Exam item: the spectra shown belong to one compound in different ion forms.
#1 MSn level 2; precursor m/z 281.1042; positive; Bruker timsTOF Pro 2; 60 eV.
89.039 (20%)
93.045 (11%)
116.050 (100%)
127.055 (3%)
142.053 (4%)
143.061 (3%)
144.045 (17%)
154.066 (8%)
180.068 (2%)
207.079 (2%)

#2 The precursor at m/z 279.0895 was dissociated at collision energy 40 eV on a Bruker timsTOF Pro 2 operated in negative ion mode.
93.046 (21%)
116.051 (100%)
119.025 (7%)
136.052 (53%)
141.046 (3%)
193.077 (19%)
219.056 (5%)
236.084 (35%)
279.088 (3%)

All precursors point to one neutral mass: 280.0969 from 281.1042 as [M+H]+; 280.0968 from 279.0895 as [M-H]-.
- MolecularFormula: C15H12N4O2
- Peak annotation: from the [M-H]- precursor, 236.084 C14H10N3O-, 136.052 C6H6N3O-, 119.025 C6H3N2O-, 116.051 C8H6N-, 93.046 C5H5N2-
- Propose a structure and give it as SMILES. NC(=O)c1ccc(NC(=O)c2cccc3cc[nH]c23)cn1
